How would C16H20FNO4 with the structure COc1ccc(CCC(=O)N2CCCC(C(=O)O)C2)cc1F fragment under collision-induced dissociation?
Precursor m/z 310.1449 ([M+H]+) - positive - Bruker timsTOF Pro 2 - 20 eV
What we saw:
ion 84.081: 0.16 <C5H10N+>; ion 112.076: 0.38 <C6H10NO+>; ion 130.087: 1.00 <C6H12NO2+>; ion 139.056: 0.19 <C8H8FO+>; ion 140.072: 0.02; ion 264.140: 0.21 <C15H19FNO2+>; ion 292.135: 0.36 <C16H19FNO3+>; ion 310.145: 0.91 <C16H21FNO4+>
